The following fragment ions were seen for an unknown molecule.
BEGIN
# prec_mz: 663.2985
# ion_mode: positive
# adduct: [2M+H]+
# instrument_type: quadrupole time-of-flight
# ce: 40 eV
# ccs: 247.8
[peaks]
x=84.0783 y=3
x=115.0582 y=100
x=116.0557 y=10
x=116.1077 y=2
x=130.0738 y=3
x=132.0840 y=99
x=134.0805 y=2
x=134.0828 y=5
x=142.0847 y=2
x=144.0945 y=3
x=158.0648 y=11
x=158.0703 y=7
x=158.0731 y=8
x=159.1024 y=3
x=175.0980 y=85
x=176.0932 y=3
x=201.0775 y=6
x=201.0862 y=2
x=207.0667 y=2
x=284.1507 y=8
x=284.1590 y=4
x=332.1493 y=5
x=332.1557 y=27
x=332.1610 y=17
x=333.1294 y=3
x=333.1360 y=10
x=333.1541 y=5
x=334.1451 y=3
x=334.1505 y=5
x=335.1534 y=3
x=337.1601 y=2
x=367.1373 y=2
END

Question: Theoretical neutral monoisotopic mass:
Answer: 331.1467
Question: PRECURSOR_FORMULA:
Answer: C32H43N10O2S2+
Question: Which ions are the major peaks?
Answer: 284.1507 C15H18N5O+, 175.0980 C9H11N4+, 158.0648 C7H12NOS+, 132.0840 C6H14NS+, 115.0582 C6H11S+
Question: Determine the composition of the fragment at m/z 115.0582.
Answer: C6H11S+
Question: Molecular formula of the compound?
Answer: C16H21N5OS
Question: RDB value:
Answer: 9
Question: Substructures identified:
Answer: urea, thioether, benzene ring
Question: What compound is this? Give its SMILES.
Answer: C1(SC)CCCC1NC(=O)NCc1cccc(-n2cncn2)c1
